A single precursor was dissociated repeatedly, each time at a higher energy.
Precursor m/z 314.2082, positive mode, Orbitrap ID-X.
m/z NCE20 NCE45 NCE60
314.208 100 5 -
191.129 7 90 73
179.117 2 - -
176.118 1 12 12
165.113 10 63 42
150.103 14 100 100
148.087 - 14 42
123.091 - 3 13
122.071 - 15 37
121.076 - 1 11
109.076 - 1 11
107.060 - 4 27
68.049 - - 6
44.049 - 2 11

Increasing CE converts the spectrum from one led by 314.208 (C16H24N7+) to one led by 150.103 (C8H12N3+).
Ion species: [M+H]+
Annotate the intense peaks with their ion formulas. 191.129 C10H15N4+; 176.118 C10H14N3+; 165.113 C8H13N4+; 150.103 C8H12N3+; 148.087 C8H10N3+; 122.071 C6H8N3+; 121.076 C7H9N2+; 109.076 C6H9N2+
Composition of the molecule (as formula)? C16H23N7
Give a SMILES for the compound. Cc1cc(N2CCN(c3ccc(N(C)C)nn3)CC2)nc(C)n1
